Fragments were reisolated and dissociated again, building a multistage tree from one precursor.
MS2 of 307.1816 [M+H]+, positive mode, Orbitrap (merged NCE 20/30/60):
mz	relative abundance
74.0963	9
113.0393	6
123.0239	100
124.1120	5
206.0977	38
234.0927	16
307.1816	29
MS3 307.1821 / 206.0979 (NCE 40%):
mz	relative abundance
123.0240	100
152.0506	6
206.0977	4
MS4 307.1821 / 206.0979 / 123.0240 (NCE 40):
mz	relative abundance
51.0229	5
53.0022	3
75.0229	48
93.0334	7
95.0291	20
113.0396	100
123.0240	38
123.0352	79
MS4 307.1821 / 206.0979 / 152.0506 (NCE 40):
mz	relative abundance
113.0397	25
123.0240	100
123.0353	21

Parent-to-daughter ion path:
C17H24FN2O2+, minus C5H11NO gives C12H13FNO+, minus C5H9N gives C7H4FO+
C17H24FN2O2+, minus C5H11NO gives C12H13FNO+, minus C4H6 gives C8H7FNO+
{"formula": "C17H23FN2O2", "smiles": "CCCCNC(=O)C1CCN(C(=O)c2ccccc2F)CC1"}
